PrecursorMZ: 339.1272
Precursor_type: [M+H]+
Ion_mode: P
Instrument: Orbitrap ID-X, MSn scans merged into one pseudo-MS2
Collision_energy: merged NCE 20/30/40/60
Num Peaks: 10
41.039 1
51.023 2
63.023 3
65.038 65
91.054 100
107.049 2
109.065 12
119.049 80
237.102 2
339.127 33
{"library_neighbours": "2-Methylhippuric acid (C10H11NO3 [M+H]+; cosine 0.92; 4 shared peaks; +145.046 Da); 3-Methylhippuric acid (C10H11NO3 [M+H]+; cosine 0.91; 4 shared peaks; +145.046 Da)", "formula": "C18H18N4OS", "smiles": "c1ccc(C)c(C(=O)NNc2ncnc3sc4c(c23)CCCC4)c1", "name": "2-methyl-N'-(5,6,7,8-tetrahydro[1]benzothieno[2,3-d]pyrimidin-4-yl)benzohydrazide"}
